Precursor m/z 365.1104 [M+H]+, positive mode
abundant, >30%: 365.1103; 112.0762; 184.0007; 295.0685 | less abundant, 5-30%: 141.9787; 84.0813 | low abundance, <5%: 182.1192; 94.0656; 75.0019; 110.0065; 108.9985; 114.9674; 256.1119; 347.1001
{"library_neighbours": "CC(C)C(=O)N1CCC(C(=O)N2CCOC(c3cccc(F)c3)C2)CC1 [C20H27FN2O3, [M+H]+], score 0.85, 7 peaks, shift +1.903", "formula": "C16H20N4O2S2", "smiles": "CC(C)C(=O)N1CCC(C(=O)Nc2nc(-c3cccs3)ns2)CC1", "name": "1-(2-methylpropanoyl)-N-[3-(thiophen-2-yl)-1,2,4-thiadiazol-5-yl]piperidine-4-carboxamide", "instrument": "Bruker timsTOF Pro 2", "collision_energy": "stepped 20/40/60 eV", "ccs": "184.1"}
